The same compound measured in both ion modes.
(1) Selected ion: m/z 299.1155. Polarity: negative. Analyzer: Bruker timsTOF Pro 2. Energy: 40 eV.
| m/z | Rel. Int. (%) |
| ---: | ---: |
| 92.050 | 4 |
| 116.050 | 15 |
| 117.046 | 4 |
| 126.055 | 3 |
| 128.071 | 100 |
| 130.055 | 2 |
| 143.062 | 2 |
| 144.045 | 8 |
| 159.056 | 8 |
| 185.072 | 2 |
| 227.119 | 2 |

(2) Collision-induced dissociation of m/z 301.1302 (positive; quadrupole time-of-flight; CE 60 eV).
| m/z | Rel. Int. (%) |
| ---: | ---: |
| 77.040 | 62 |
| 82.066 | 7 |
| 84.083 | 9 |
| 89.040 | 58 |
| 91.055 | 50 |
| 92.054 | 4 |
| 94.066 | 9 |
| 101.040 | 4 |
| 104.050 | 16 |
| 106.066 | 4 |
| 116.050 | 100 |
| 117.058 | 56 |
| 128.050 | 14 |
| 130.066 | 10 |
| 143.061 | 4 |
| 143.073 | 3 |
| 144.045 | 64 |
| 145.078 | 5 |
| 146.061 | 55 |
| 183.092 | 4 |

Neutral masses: 300.1228 from 299.1155 as [M-H]-, 300.1229 from 301.1302 as [M+H]+.
Formula: C15H16N4O3
Fragments: from the [M+H]+ precursor, 104.050 C7H6N+; 94.066 C6H8N+; 84.083 C5H10N+; 82.066 C5H8N+; 77.040 C6H5+
Smiles: c1ccccc1-n1cc(C(=O)N2CCC(C)(C(=O)O)C2)nn1
Name: 3-methyl-1-(1-phenyl-1H-1,2,3-triazole-4-carbonyl)pyrrolidine-3-carboxylic acid
